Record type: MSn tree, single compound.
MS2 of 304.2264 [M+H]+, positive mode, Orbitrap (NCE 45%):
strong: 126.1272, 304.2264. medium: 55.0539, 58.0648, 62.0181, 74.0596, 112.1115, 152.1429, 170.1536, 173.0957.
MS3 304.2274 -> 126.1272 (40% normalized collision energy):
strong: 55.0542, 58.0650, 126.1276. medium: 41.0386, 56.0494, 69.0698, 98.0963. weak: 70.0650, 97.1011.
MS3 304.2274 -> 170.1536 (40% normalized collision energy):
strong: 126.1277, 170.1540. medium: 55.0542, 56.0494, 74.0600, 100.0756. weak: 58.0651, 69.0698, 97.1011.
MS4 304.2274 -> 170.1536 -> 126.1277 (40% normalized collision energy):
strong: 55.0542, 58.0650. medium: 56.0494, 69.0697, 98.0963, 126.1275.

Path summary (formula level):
C19H30NO2+ -(C11H14O2)-> C8H16N+
C19H30NO2+ -(C9H10O)-> C10H20NO+ -(C2H4O)-> C8H16N+
Question: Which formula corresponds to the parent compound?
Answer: C19H29NO2
Question: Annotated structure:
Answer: C=CCc1ccccc1OCC(O)CN1C(C)CCCC1C
